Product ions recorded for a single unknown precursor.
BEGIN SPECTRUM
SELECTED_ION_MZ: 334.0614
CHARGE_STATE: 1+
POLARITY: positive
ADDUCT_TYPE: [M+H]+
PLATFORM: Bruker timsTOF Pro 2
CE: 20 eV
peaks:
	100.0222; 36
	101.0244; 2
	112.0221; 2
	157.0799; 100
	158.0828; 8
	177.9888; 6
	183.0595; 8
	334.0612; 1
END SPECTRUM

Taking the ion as [M+H]+, the neutral mass is 334.0614 - 1.0073 = 333.0541 Da.
87 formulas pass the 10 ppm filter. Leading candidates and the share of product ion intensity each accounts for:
C8H14F3N5O2S2 +0.1 ppm, 100%
C10H12FN5O5S -0.6 ppm, 100%
C8H14F2N3O7P +1.1 ppm, 100%
C11H16N3O5PS -2.1 ppm, 100%
C11H13F2N5OS2 +3.5 ppm, 100%
Equal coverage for C11H13F2N5OS2 and C8H14F3N5O2S2 in the MS/MS; the formula we report is C11H13F2N5OS2 (+3.5 ppm, RDBE 7).
My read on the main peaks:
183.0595 C8H11N2OS+, loss of C3H3F2N3S
177.9888 C4H2F2N3OS+, loss of C7H12N2S
157.0799 C7H13N2S+, loss of C4HF2N3OS
Q: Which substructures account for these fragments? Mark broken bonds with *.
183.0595 *C(=O)N(CC)CCc1nccs1
177.9888 *C(=O)Nc1nnc(C(F)F)s1
157.0799 *N(CC)CCc1nccs1
These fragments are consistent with 1-[5-(difluoromethyl)-1,3,4-thiadiazol-2-yl]-3-ethyl-3-[2-(1,3-thiazol-2-yl)ethyl]urea, C11H13F2N5OS2 (C(F)(F)c1nnc(NC(=O)N(CC)CCc2nccs2)s1).
